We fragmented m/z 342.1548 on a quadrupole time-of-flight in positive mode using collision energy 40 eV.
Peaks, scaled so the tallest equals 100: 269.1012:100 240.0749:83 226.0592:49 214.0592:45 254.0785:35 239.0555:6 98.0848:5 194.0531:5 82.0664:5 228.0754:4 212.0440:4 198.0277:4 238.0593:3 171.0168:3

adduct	[M+H]+
formula	C15H18F3N5O
smiles	CCNC(=O)CN1CCN(c2nc(C(F)(F)F)ccc2C#N)CC1
